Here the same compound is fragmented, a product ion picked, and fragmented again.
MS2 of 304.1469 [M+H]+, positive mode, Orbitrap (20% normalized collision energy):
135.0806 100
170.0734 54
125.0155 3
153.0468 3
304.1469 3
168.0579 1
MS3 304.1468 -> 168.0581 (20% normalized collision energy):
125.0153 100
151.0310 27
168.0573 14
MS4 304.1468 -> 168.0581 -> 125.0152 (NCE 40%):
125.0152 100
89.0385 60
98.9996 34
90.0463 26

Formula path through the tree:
C18H23ClNO+ -(C9H12O)-> C9H11ClN+ -(C2H5N)-> C7H6Cl+
1. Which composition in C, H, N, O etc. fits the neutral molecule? C18H22ClNO
2. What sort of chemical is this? Benzene and substituted derivatives / Phenylpropylamines
3. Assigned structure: COc1cccc(C(C)NCCCc2ccccc2Cl)c1
4. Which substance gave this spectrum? Tecalcet
